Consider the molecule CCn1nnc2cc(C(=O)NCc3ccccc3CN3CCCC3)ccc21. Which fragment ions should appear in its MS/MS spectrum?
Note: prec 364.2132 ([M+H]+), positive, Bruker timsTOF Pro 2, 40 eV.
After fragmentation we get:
90.034  3
91.054  3 "C7H7+"
105.070  14 "C8H9+"
117.058  3 "C8H7N+"
118.029  61
146.061  5 "C9H8NO+"
174.067  100 "C9H8N3O+"
174.128  4 "C12H16N+"
Ion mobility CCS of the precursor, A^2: 194.0
